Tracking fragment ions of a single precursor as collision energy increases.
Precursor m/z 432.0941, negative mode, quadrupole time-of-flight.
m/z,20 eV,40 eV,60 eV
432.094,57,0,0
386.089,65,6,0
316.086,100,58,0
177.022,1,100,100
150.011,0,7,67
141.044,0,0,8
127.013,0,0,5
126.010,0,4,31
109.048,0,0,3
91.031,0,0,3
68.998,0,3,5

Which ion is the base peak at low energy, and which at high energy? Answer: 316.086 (C16H15ClN3O2-) and 177.022 (C9H6ClN2-), respectively.
1. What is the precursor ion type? [M+HCOO]-
2. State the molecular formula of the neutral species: C17H17ClF3N3O2
3. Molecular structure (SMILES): O=C(c1cnn(-c2cccc(Cl)c2)c1)N1CCCC(O)(C(F)(F)F)CC1
